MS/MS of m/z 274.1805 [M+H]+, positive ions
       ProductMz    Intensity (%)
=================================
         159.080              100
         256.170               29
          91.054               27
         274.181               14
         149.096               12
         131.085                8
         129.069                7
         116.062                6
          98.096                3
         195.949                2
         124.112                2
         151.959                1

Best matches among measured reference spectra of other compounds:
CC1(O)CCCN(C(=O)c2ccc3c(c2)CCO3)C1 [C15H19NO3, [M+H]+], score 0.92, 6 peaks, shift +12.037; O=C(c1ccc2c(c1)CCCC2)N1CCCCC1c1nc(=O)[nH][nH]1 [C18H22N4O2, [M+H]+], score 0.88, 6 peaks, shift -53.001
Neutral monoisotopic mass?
273.1729
What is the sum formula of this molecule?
C17H23NO2
Which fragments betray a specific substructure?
91.054 = benzyl/tropylium
Proposed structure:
CC1(O)CCCN(C(=O)c2ccc3c(c2)CCCC3)C1
MS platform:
Orbitrap ID-X
CE:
stepped or merged NCE 20/30/60
